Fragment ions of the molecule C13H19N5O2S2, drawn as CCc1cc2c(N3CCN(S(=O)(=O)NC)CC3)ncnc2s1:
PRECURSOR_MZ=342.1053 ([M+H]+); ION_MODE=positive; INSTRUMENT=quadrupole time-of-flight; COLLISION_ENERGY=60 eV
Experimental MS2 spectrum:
# peak_mz,int
149.0173,20
150.0248,16
151.0329,14
163.0332,23
164.0408,100
178.0439,32
179.0605,35
191.0516,29
192.0595,81
194.0682,15
206.0752,72
249.1175,21
